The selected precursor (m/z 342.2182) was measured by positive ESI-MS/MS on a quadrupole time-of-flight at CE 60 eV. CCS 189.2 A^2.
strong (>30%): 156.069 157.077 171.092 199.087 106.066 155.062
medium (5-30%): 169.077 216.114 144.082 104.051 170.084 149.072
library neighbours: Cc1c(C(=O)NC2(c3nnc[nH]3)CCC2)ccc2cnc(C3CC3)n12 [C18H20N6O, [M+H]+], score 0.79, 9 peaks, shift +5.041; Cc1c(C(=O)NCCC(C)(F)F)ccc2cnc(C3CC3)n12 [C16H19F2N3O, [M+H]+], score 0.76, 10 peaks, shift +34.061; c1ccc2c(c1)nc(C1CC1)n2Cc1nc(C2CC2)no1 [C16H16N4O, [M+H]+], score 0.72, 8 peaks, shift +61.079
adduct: [M+H]+
formula: C20H27N3O2
groups: amide; alcohol; pyridine; imidazole
smiles: Cc1c(C(=O)NC(C2CC2)C(C)(C)CO)ccc2cnc(C3CC3)n12
